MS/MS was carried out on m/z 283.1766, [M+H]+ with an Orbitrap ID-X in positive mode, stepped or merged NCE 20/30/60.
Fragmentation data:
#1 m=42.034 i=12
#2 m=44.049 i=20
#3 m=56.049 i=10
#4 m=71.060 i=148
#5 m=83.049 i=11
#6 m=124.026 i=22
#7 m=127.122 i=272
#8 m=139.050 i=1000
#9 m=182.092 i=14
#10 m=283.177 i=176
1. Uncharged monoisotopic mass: 282.1692
2. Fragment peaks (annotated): 139.050 C6H7N2O2+, 127.122 C7H15N2+, 71.060 C3H7N2+
3. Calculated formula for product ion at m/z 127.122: C7H15N2+
4. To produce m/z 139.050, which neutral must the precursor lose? C7H16N2O
5. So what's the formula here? C13H22N4O3
6. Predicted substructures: amide; alcohol; methoxy; tertiary amine; piperazine; pyrazole
7. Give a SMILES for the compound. COc1nn(C)cc1C(=O)N1CCN(CC(C)O)CC1
